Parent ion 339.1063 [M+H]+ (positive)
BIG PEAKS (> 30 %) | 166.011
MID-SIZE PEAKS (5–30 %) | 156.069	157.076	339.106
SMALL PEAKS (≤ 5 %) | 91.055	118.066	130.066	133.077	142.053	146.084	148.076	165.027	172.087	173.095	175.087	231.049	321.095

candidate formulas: C14H24Cl2N2OS (+1.1 ppm), C18H12F2N4O (+3.3 ppm), C7H21Cl2FN8S (+5.7 ppm), C11H18N2O10 (+8.5 ppm); 83 CHNOPSFCl formulas within 10 ppm
formula: C18H12F2N4O
smiles: Cc1ccccc1-n1nccc1NC(=O)c1c(F)cc(C#N)cc1F
instrument: Bruker timsTOF Pro 2
collision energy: 40 eV
ccs: 177.7
